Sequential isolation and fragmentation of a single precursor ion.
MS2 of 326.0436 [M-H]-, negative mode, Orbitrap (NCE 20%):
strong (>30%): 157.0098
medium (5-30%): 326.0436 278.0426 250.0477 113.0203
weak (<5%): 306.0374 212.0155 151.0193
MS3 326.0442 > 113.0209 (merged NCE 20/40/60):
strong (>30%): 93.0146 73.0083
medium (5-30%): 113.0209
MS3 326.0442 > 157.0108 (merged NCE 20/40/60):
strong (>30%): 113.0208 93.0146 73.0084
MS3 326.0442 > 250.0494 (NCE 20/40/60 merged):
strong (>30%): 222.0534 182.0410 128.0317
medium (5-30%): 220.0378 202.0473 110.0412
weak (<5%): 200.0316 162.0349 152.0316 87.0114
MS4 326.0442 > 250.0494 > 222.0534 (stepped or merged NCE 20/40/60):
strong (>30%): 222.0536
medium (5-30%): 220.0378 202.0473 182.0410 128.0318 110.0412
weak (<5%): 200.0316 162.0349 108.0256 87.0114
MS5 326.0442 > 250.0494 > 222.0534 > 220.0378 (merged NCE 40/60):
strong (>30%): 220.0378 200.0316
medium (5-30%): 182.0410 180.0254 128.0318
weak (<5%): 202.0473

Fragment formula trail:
C15H8F4NO3- -(C9H5F2NO3)-> C6H3F2-
C15H8F4NO3- -(C8H5F2NO)-> C7H3F2O2-
formula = C15H9F4NO3
smiles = O=C(COC(=O)c1ccc(F)cc1F)Nc1cc(F)cc(F)c1
